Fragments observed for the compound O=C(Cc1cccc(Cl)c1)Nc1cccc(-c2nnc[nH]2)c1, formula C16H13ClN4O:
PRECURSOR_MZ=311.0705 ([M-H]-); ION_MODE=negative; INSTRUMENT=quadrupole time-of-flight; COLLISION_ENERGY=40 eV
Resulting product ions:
125.017 4
131.048 3
142.043 2
150.996 15
158.059 3
159.068 32
185.048 100
CCS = 173.9
